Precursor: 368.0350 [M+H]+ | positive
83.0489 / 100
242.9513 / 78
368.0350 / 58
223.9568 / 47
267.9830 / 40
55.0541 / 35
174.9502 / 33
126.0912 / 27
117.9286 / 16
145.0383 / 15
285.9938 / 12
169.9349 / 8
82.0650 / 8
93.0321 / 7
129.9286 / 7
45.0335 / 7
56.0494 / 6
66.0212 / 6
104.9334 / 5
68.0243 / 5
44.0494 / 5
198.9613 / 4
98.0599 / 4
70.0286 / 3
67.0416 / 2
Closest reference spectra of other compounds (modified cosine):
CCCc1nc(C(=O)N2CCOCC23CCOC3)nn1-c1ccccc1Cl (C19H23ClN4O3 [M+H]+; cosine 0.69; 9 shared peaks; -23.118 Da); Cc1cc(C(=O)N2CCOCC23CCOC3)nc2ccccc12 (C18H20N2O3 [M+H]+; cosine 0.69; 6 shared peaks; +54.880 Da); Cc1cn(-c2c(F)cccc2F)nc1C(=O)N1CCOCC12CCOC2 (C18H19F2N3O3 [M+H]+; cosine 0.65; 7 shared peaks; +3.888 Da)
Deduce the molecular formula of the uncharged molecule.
C13H14BrN5O3
Annotated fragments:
285.9938 C8H9BrN5O2+, 267.9830 C8H7BrN5O+, 223.9568 C6H3BrN5+, 145.0383 C6H3N5+, 126.0912 C7H12NO+, 83.0489 C5H7O+, 82.0650 C5H8N+, 55.0541 C4H7+
Write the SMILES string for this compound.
O=C(c1nc2ncc(Br)cn2n1)N1CCOCC12CCOC2
Instrument:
Orbitrap ID-X, MSn scans merged into one pseudo-MS2
Which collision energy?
NCE 20/40/45/60 merged
